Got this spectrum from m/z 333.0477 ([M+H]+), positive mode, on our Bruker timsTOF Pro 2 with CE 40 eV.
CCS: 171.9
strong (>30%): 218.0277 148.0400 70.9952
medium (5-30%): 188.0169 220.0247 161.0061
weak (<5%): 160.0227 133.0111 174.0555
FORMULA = C14H12N4O2S2
SMILES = Cn1cnnc1SCc1csc(-c2ccc3c(c2)OCO3)n1
